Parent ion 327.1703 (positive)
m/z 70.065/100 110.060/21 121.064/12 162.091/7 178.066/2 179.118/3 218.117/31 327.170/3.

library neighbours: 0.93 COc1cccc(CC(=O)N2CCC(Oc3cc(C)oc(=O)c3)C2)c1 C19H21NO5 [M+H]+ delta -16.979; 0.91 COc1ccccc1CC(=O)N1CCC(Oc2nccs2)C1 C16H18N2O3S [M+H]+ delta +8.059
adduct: [M+H]+
formula: C19H22N2O3
groups: amide, methoxy, benzene ring, pyridine, pyrrolidine
smiles: O=C(Cc1ccc(OC)cc1)N1CCC(Oc2ccc(C)cn2)C1
instrument: Orbitrap ID-X
collision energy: 30% (normalized)
